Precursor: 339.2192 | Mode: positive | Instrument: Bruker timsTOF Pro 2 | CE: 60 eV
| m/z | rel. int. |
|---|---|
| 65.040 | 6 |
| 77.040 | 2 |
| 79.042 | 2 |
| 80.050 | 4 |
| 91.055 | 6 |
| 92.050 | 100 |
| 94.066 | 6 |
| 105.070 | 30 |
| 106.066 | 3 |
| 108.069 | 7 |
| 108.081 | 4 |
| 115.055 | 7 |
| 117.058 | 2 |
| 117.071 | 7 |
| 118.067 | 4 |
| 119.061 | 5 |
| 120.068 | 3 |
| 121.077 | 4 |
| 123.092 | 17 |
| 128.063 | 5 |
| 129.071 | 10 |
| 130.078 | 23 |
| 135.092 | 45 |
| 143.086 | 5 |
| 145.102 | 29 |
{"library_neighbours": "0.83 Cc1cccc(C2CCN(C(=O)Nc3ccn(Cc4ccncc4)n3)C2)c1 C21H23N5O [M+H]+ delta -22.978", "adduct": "[M+H]+", "formula": "C20H26N4O", "fragments": "135.092 C8H11N2+; 105.070 C8H9+; 92.050 C6H6N+", "smiles": "Cc1ccc2c(c1)C(NC(=O)NCc1cccnc1N(C)C)CCC2"}
